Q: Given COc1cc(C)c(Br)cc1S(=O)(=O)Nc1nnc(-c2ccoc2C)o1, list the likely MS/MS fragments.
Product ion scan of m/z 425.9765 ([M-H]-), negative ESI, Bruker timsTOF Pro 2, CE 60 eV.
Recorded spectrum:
'78.918': 100 = Br-
'144.032': 2
'163.039': 5
'223.958': 12
'287.921': 12
